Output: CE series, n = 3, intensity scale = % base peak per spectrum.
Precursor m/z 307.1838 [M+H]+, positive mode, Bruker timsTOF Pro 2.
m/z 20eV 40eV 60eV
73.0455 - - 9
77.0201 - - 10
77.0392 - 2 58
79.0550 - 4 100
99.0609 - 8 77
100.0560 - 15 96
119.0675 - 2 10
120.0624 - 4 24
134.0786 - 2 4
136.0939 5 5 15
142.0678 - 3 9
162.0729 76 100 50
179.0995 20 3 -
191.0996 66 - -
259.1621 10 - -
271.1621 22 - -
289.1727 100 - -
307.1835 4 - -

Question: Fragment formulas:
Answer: 289.1727 C14H23F2N2O2+; 271.1621 C14H21F2N2O+; 191.0996 C8H13F2N2O+; 179.0995 C7H13F2N2O+; 162.0729 C7H10F2NO+; 136.0939 C6H12F2N+; 120.0624 C5H8F2N+; 100.0560 C5H7FN+
Question: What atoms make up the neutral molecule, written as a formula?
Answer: C14H24F2N2O3
Question: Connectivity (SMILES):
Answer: O=C(NCCC1(O)CCOCC1)N1CCC(C(F)F)CC1
